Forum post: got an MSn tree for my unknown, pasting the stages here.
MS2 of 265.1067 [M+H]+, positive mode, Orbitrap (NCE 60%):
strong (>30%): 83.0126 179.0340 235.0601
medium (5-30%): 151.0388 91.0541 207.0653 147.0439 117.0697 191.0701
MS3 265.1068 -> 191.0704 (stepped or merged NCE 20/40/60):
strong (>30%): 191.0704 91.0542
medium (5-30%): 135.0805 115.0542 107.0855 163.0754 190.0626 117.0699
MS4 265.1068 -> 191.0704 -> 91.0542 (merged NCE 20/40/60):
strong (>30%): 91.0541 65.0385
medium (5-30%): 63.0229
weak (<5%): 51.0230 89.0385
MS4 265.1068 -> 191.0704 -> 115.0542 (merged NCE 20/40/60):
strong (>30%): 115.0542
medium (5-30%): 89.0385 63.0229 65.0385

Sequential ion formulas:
C14H17O5+ -(C3H6O2)-> C11H11O3+
Formula	C14H16O5
Smiles	COc1cc(C)c2c(OC)c(C)c(=O)oc2c1OC
Name	4,7,8-trimethoxy-3,5-dimethylchromen-2-one
